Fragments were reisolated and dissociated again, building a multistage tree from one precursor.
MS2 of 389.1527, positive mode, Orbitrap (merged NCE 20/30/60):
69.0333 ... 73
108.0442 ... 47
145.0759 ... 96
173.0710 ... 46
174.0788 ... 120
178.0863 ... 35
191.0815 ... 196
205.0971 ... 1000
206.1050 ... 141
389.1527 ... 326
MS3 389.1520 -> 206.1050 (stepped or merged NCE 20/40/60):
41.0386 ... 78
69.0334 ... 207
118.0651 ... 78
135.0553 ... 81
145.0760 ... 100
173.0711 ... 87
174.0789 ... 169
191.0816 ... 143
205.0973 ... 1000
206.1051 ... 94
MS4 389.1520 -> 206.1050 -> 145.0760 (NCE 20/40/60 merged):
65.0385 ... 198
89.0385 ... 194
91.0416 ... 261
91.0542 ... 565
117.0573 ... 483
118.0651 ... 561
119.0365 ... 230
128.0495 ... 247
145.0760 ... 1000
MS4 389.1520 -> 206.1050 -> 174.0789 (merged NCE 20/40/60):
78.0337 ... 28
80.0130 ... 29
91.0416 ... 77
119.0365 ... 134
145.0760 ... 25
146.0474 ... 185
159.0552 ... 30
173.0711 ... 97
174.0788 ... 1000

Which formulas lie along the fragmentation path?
C20H25N2O4S+ -(C9H11O2S)-> C11H14N2O2+ -(C2H5O2)-> C9H9N2+
C20H25N2O4S+ -(C9H11O2S)-> C11H14N2O2+ -(CH4O)-> C10H10N2O+
{"adduct": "[M+H]+", "formula": "C20H24N2O4S", "smiles": "COc1ccc(NS(=O)(=O)c2c(C)cc(C)cc2C)cc1N1CCCC1=O"}
